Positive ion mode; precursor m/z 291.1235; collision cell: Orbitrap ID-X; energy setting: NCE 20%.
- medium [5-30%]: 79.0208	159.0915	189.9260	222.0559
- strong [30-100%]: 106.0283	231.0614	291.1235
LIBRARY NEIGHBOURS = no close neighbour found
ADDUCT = [M+H-H2O]+
NEUTRAL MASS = 308.1273
FORMULA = C17H16N4O2
FRAGMENTS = 159.0915 C10H11N2+, 106.0283 C6H4NO+
GROUPS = amide; benzene ring; pyridine; pyrazole
NAME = nifenazone
SMILES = c1ccccc1-n1c(=O)c(NC(=O)c2cccnc2)c(C)n1C
